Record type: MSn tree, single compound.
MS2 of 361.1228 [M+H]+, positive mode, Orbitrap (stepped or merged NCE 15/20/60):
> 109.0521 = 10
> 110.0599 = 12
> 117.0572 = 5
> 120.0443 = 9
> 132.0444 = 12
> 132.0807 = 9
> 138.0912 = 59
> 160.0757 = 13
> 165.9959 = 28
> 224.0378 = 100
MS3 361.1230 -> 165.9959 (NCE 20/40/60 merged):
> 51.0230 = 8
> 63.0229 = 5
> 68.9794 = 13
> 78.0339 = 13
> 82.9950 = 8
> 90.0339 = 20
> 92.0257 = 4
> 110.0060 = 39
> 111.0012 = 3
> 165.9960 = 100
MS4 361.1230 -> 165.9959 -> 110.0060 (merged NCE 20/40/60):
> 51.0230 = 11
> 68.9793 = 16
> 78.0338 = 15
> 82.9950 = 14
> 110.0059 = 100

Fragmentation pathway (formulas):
C18H21N2O4S+ -(C11H17NO2)-> C7H4NO2S+ -(C2O2)-> C5H4NS+
formula: C18H20N2O4S
class: Benzene and substituted derivatives / Anilides
smiles: CCOc1ccccc1NC(=O)c1ccccc1NS(=O)(=O)C1CC1
